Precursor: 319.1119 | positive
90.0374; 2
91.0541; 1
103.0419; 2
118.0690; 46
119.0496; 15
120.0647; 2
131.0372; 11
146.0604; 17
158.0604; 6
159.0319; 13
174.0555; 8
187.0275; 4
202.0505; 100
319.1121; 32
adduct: [M+H]+
formula: C16H18N2O3S
precursor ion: C16H19N2O3S+
smiles: COc1ccc2c(O)c(C(=O)N3CCCSCC3)cnc2c1
instrument: Bruker timsTOF Pro 2
collision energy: 20/40/60 eV combined
ccs: 172.8
